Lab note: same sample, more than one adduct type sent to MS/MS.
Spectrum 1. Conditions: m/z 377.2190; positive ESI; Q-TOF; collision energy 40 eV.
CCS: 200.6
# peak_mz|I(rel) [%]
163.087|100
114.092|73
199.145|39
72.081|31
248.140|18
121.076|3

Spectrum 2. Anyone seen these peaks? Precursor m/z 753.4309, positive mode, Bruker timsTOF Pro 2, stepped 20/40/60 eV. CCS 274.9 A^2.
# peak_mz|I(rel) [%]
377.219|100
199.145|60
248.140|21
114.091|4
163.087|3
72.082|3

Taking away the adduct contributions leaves 376.2117 from 377.2190 as [M+H]+; 376.2118 from 753.4309 as [2M+H]+.
Formula: C19H28N4O4
Fragments: from the [M+H]+ precursor, 248.140 C13H18N3O2+; 199.145 C10H19N2O2+; 163.087 C9H11N2O+; 114.092 C6H12NO+; 72.081 C4H10N+
Smiles: CCN(CC(=O)Nc1ccc(NC(C)=O)cc1)CC(=O)N1CCOC(C)C1
